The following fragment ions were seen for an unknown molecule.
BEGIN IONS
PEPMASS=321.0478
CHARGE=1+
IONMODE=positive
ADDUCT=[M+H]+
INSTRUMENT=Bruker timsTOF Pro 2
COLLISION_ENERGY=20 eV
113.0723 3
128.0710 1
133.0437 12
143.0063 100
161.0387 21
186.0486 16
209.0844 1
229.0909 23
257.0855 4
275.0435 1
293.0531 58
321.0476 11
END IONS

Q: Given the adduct [M+H]+, what is the neutral mass? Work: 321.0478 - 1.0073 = 320.0405 Da.
Mass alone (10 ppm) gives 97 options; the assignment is C12H14ClFN2O3S, error +2.4 ppm, RDBE 6.
Reading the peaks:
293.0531 C11H15ClFN2O2S+, loss of carbon monoxide (CO)
143.0063 C7H5ClF+, loss of C5H10N2O3S
133.0437 C4H9N2OS+, loss of C8H6ClFO2
113.0723 C5H9N2O+, loss of C7H6ClFO2S
Fragment-to-structure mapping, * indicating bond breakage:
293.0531 *NCCN(C(*)C)S(=O)(=O)Cc1ccc(F)c(Cl)c1
143.0063 *Cc1ccc(F)c(Cl)c1
113.0723 *N1CCNC(=O)C1C
Match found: C12H14ClFN2O3S / c1(Cl)cc(CS(=O)(=O)N2CCNC(=O)C2C)ccc1F
Note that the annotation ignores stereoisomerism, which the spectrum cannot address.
